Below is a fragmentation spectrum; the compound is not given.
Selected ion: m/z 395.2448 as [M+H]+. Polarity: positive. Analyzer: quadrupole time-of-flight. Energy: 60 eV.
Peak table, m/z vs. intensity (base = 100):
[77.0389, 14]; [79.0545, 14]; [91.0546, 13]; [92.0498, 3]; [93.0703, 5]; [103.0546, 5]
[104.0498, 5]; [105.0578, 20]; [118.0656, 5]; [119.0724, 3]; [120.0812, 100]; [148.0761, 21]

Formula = C23H30N4O2
Smiles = c1ccc(C(=O)N2CCN(CC(=O)Nc3c(C)cccc3C)CC2)cc1N(C)C
